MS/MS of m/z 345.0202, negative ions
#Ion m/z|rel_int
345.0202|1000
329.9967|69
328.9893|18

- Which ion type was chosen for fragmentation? [M-H]-
- Formula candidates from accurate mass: C17H12Cl2N2O2 (-0.3 ppm), C13H10ClF3N4S (+2.3 ppm), C13H12F6S2 (-2.8 ppm), C15H10N2O6S (+4.4 ppm), C9H9ClFN8O2P (+4.7 ppm); 68 CHNOPSFCl formulas within 5 ppm
- From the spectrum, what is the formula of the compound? C17H12Cl2N2O2
- Determine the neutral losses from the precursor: CH3 (a methyl radical) to 329.9967
- Report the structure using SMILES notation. COc1c(Cl)cc(C(=O)Nc2cccc3ncccc23)cc1Cl
- MS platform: Orbitrap ID-X
- Energy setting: NCE 20
